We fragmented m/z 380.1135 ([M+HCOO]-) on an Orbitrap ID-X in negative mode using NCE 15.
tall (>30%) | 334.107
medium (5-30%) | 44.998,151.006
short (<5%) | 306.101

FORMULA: C15H18ClN5O2
RDBE: 9
SMILES: CC1(C)CC(NC(=O)c2ccc(-n3cnnn3)cc2Cl)CCO1
